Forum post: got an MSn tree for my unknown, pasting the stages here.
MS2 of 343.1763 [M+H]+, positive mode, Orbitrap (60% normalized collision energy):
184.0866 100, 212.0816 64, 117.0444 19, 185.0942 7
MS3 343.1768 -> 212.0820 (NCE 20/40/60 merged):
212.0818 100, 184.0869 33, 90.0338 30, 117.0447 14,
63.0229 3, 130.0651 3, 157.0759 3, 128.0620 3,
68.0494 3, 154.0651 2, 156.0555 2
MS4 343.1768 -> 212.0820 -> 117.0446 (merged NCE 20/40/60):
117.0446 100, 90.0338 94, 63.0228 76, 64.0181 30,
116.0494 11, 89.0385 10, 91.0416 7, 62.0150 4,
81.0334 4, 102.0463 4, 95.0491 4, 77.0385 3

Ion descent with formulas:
C18H23N4O3+ -(C6H13NO2)-> C12H10N3O+
{"formula": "C18H22N4O3", "smiles": "C(=O)(c1ccc(-c2n[nH]c(C3CC3)n2)cc1)N1CCOCC1CCO"}
